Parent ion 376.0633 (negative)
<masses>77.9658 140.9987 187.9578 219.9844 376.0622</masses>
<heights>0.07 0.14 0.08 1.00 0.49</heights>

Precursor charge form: [M-H]-. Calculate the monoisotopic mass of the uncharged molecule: 377.0700. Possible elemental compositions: C18H13F2NO6 (-1.4 ppm), C15H20ClNO6S (+1.6 ppm), C24H12ClN3 (-3.7 ppm), C17H13F6NS (+8.7 ppm); 148 CHNOPSFCl formulas within 10 ppm. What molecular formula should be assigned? C15H20ClNO6S. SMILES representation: COc1cc(Cl)ccc1S(=O)(=O)NCC(C(=O)O)C1CCOCC1. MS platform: Bruker timsTOF Pro 2. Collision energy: 20/40/60 eV combined. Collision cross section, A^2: 183.0.
